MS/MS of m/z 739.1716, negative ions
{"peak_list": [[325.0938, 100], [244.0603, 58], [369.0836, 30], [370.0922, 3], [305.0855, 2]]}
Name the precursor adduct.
[2M-H]-
Exact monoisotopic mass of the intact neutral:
370.0889
Neutral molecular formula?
C15H13F3N4O4
Precursor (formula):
C30H25F6N8O8-
Please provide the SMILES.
O=C(O)C1Cn2cnnc2CN1C(=O)c1ccc(OCC(F)(F)F)cc1
Which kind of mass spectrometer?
Bruker timsTOF Pro 2
Which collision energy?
40 eV
CCS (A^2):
254.4
